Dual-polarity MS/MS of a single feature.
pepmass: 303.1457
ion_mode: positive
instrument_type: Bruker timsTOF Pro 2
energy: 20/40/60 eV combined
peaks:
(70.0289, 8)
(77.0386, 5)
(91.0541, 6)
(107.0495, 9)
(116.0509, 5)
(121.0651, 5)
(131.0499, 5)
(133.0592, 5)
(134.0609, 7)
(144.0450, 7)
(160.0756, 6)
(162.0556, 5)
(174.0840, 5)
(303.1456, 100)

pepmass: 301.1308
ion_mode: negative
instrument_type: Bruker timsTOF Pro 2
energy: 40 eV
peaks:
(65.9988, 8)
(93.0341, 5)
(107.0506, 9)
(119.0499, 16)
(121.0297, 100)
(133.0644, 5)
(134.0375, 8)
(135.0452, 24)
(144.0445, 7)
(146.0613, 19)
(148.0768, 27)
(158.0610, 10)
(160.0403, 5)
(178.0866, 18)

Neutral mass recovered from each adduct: 302.1384 from 303.1457 as [M+H]+, 302.1381 from 301.1308 as [M-H]-.
- Predicted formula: C15H18N4O3
- Assign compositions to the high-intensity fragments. from the [M+H]+ precursor, 144.0450 C9H6NO+, 134.0609 C8H8NO+, 107.0495 C7H7O+, 91.0541 C7H7+, 70.0289 C3H4NO+
- Structural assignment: C1CN(C(=O)c2cnnn2CC)CC(c2cccc(O)c2)O1
